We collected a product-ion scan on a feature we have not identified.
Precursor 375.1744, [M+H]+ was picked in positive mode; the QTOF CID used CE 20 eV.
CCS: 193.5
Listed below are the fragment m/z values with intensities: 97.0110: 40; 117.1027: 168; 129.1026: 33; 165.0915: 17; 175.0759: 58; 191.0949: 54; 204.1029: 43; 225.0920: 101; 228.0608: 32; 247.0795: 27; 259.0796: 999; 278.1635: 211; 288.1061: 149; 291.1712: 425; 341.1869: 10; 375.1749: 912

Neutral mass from [M+H]+: 375.1744 - 1.0073 = 374.1671 Da.
Formula: C20H26N2O3S, +1.9 ppm, RDBE 9 (one of 90 candidates at 10 ppm).
Annotated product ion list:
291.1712 C16H23N2O3+, loss of C4H4S
288.1061 C16H18NO2S+, loss of C4H9NO
278.1635 C15H22N2O3+, loss of C5H5S
259.0796 C15H15O2S+, loss of C5H12N2O
117.1027 C5H13N2O+, loss of C15H14O2S
Matched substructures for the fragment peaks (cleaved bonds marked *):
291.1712 *C1c2cc(OC)c(OC)cc2CCN1CC(=O)NCCC
288.1061 *CN1CCc2cc(OC)c(OC)cc2C1c1cccs1
278.1635 *c1cc(OC)c(OC)cc1CCN(*)CC(=O)NCCC
259.0796 *CCc1cc(OC)c(OC)cc1C(*)c1cccs1
These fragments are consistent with 2-[6,7-dimethoxy-1-(thiophen-2-yl)-1,2,3,4-tetrahydroisoquinolin-2-yl]-N-propylacetamide, C20H26N2O3S (CCCNC(=O)CN1CCc2cc(OC)c(OC)cc2C1c1cccs1).
